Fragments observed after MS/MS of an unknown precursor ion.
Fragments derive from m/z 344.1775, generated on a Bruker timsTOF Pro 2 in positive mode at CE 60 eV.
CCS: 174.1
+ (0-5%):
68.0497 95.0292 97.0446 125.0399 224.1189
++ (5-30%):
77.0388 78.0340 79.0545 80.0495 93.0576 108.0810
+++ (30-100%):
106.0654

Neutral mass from [M+H]+: 344.1775 - 1.0073 = 343.1702 Da.
Only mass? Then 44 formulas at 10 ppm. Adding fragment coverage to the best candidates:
C16H23F2N3O3 -1.5 ppm, 100%
C19H22FN3O2 +1.8 ppm, 100%
C17H27FNO3P -3.0 ppm, 100%
C19H25N3OS -4.7 ppm, 100%
C12H19F2N9O +6.3 ppm, 100%
Both C19H22FN3O2 and C16H23F2N3O3 account for the product ions equally. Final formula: C19H22FN3O2 (+1.8 ppm, RDBE 10).
Annotated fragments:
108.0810 C7H10N+, loss of C12H13FN2O2
106.0654 C7H8N+, loss of C12H15FN2O2
93.0576 C6H7N+, loss of C13H16FN2O2
78.0340 C5H4N+, loss of C14H19FN2O2
77.0388 C6H5+, loss of C13H18FN3O2; phenyl
So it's CC(c1cccnc1)N1CCN(C(=O)COc2ccccc2F)CC1, which fits C19H22FN3O2.
Stereochemistry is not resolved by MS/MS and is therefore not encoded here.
